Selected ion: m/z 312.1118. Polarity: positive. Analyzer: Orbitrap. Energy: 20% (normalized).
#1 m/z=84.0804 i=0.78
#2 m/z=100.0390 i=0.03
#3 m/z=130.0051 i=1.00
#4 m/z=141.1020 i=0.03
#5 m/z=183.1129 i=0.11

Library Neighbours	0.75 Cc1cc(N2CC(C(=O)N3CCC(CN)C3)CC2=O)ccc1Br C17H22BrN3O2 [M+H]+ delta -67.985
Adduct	[M+H]+
Formula	C14H18ClN3O3
Fragments	183.1129 C9H15N2O2+, 130.0051 C5H5ClNO+, 84.0804 C5H10N+
Diagnostic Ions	84.0804 = tetrahydropyridinium (piperidine type)
Groups	amide; pyridine; piperidine; aryl chloride
Smiles	CC(=O)NCC(=O)N1CCC(Oc2ccncc2Cl)CC1
